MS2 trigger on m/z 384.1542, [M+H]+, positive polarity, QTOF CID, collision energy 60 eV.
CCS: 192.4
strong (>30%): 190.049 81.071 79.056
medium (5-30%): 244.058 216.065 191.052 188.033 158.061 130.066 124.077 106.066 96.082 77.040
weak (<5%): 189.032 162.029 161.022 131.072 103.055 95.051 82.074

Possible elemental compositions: C15H27ClF5NS (-1.0 ppm), C18H20F3N3O3 (+3.3 ppm), C16H31ClNO3PS (+4.8 ppm), C23H20F3NO (-7.2 ppm); 99 CHNOPSFCl formulas within 10 ppm
State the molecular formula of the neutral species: C18H20F3N3O3
Determine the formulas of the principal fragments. 244.058 C11H9F3NO2+, 190.049 C8H7F3NO+, 188.033 C8H5F3NO+, 96.082 C6H10N+, 81.071 C6H9+
Assigned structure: c1ccc(OC(F)(F)F)cc1N1CCC(NC(=O)N2CCC3CC3C2)C1=O
